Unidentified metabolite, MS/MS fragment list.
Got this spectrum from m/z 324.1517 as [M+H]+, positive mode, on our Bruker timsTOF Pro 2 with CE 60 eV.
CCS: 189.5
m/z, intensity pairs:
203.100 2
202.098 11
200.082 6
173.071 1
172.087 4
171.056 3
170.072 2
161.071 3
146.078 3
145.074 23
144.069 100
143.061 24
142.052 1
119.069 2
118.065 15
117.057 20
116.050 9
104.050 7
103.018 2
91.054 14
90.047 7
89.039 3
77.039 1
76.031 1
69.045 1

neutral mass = 323.1434
precursor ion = C19H19FN3O+
fragments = 202.098 C11H12N3O+, 144.069 C9H8N2+, 143.061 C9H7N2+, 118.065 C8H8N+, 117.057 C8H7N+, 116.050 C8H6N+, 104.050 C7H6N+, 91.054 C7H7+
diagnostic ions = 91.054 = benzyl/tropylium
formula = C19H18FN3O
rdbe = 12
groups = amide; benzene ring; imidazole; aryl fluoride
smiles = N(C)(C(=O)c1ccc(-n2ccnc2)cc1)C(C)c1ccc(F)cc1
